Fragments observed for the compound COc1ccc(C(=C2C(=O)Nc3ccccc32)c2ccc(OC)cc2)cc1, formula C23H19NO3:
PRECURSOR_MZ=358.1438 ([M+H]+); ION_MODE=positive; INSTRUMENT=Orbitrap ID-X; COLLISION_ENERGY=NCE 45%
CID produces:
Ion m/z | 250.0869 | 235.0635 | 207.0685 | 222.0921 | 219.0686 | 195.0809 | 358.1442
rel_int | 100 | 29 | 25 | 17 | 13 | 9 | 5
annotation | C16H12NO2+ | C15H9NO2+ | C14H9NO+ | C15H12NO+ | C15H9NO+ | C14H11O+ | C23H20NO3+
